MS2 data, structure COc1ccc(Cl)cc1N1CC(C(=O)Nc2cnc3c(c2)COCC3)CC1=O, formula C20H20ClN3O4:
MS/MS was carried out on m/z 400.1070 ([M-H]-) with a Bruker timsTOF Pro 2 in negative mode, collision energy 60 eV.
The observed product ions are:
mz,intensity
119.060,10
134.058,7
149.072,57
173.073,100
174.033,2
203.084,24
Ion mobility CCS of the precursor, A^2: 211.9
